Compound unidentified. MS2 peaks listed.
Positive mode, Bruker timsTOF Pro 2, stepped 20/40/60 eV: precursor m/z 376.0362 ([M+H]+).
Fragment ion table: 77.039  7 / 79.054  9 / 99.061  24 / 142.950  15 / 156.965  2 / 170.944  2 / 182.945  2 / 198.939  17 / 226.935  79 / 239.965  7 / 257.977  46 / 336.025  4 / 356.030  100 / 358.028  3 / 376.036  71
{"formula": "C15H16BrF2NO3", "smiles": "CN(C(=O)c1cc(Br)cc(C(=O)O)c1)C1CCC(F)(F)CC1", "name": "3-bromo-5-[(4,4-difluorocyclohexyl)(methyl)carbamoyl]benzoic acid"}
